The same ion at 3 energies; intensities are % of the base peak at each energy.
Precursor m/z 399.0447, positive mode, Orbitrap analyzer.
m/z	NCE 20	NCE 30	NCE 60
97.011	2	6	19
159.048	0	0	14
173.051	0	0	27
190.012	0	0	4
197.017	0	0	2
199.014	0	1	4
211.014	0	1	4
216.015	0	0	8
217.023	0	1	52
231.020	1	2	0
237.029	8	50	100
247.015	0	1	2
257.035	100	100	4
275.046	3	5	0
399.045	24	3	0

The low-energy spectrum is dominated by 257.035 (C11H8F3N2S+), the high-energy spectrum by 237.029 (C11H7F2N2S+).
{"adduct": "[M+H]+", "fragments": "257.035 C11H8F3N2S+; 237.029 C11H7F2N2S+; 217.023 C11H6FN2S+; 97.011 C5H5S+", "formula": "C17H13F3N2O2S2", "smiles": "O=C(Cc1cccs1)OC1CN(c2nc3c(C(F)(F)F)cccc3s2)C1"}
